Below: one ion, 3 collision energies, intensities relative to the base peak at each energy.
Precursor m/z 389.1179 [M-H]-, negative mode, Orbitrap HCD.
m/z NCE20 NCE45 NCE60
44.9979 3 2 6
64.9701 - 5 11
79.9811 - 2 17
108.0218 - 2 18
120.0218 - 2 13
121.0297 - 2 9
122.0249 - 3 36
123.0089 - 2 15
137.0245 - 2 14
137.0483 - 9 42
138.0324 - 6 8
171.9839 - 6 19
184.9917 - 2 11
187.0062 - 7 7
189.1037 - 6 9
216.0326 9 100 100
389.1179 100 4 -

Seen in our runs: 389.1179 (C19H21N2O5S-) tops the low-energy scan, 216.0326 (C8H10NO4S-) tops the high-energy scan.
Annotated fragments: 216.0326 C8H10NO4S-, 184.9917 C7H5O4S-, 120.0218 C7H4O2-, 79.9811 H2NO2S-, 64.9701 HO2S-. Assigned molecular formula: C19H22N2O5S. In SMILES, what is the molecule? COc1ccc(OC)c(S(=O)(=O)NCC2CC(=O)N(c3ccccc3)C2)c1.
